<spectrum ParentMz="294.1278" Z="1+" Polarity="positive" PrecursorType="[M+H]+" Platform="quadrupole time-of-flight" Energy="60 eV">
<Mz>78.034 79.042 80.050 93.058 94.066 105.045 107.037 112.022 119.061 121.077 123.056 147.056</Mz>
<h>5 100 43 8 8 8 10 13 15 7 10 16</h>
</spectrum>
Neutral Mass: 293.1198
Precursor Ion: C14H20N3O2S+
Fragments: 147.056 C8H7N2O+, 80.050 C5H6N+, 79.042 C5H5N+
Formula: C14H19N3O2S
Rdbe: 7
Groups: amide; thioether; pyridine
Smiles: C1SCN(C(=O)c2ccncc2)C1C(=O)NC(C)(C)C
Name: N-tert-butyl-3-(pyridine-4-carbonyl)-1,3-thiazolidine-4-carboxamide
